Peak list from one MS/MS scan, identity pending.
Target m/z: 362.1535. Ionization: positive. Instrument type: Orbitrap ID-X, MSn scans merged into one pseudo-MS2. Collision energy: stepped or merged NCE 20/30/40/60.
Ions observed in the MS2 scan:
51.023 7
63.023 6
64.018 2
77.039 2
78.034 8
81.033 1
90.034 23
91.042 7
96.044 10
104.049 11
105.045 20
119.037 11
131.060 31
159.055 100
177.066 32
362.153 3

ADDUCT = [M+H]+
FORMULA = C18H23N3O3S
SMILES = Cc1nc(C(=O)N2CCS(=O)(=O)C3(CCCCC3)C2)c2ccccn12
